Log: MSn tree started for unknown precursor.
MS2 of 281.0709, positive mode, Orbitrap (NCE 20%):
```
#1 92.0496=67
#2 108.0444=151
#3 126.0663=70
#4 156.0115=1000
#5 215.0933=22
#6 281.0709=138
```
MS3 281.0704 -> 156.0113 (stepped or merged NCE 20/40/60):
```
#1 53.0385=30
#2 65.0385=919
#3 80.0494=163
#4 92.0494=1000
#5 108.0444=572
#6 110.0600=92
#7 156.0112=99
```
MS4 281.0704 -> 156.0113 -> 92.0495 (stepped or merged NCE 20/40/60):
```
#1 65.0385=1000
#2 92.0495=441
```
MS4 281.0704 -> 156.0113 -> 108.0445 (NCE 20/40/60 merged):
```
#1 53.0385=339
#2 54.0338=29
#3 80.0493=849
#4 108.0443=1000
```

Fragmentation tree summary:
C11H13N4O3S+ -(C5H7N3O)-> C6H6NO2S+ -(O2S)-> C6H6N+
C11H13N4O3S+ -(C5H7N3O)-> C6H6NO2S+ -(OS)-> C6H6NO+
Question: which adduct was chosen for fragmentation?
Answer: [M+H]+
Question: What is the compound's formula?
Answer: C11H12N4O3S
Question: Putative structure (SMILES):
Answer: COc1nccnc1NS(=O)(=O)c1ccc(N)cc1
Question: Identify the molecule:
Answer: Sulfalene
